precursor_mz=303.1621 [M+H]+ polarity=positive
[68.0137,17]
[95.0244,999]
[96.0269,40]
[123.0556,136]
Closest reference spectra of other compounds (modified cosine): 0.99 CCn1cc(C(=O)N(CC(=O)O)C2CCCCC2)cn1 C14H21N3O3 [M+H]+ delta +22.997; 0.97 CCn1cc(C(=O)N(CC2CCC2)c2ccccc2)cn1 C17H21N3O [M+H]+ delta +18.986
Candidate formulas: C16H19FN4O (+1.8 ppm), C17H28Cl2 (-6.6 ppm), C11H25F2N2O3P (-7.5 ppm), C9H24FN4O4P (+9.6 ppm); 25 CHNOPSFCl formulas within 10 ppm
Based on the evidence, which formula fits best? C16H19FN4O
Substructure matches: amide, aniline nitrogen, benzene ring, piperazine, pyrazole, aryl fluoride
Molecular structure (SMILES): CCn1cc(C(=O)N2CCN(c3ccc(F)cc3)CC2)cn1
MS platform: Bruker timsTOF Pro 2
Which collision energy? 60 eV
Collision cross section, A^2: 176.1
